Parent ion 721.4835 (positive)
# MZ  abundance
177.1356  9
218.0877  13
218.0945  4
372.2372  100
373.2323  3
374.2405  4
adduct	[2M+Na]+
formula	C18H31N5O2
fragments	372.2372 C18H31N5NaO2+, 177.1356 C9H18N2Na+
smiles	CC(C)c1noc(CCCNC(=O)N2CCCC3CN(C)CCC32)n1
name	6-methyl-N-{3-[3-(propan-2-yl)-1,2,4-oxadiazol-5-yl]propyl}-decahydro-1,6-naphthyridine-1-carboxamide
instrument	Bruker timsTOF Pro 2
collision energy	stepped 20/40/60 eV
ccs	266.8
